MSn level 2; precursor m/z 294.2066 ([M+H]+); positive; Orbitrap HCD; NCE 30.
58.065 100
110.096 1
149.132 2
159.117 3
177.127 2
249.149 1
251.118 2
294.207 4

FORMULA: C17H27NO3
SMILES: C1C=C(C)CCC2C(CN(C)C)C(=O)OC2C2OC2(C)C1
NAME: DMAPT
